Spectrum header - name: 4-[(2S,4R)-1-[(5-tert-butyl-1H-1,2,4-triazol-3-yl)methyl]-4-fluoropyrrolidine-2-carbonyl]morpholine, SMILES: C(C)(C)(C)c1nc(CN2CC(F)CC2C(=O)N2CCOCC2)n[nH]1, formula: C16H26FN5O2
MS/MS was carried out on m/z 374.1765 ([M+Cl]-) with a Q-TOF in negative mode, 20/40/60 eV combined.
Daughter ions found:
# Tall (above 30% of base peak)
338.2010 [C16H25FN5O2-]
# Medium (5-30%)
137.0952 138.1033 [C7H12N3-] 203.1300 [C11H15N4-] 223.1371 [C11H16FN4-] 318.1934 [C16H24N5O2-]
# Short (below 5%)
122.0707 [C6H8N3-] 123.0785 [C6H9N3-]
